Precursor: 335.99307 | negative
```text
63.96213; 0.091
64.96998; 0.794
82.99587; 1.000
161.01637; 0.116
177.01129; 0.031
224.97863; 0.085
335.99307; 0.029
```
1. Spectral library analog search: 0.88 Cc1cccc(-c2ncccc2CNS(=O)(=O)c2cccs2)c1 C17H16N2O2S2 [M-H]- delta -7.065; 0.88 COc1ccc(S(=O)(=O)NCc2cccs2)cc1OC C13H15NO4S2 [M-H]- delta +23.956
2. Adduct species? [M-H]-
3. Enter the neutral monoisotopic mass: 336.9998
4. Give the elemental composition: C15H12ClNO2S2
5. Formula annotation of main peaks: 224.97863 C10H6ClO2S-; 161.01637 C10H6Cl-; 82.99587 C4H3S-; 64.96998 HO2S-; 63.96213 O2S-
6. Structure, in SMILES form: c1cc(Cl)c2ccccc2c1S(=O)(=O)NCc1cccs1
7. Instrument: Orbitrap ID-X
8. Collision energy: 45% (normalized)
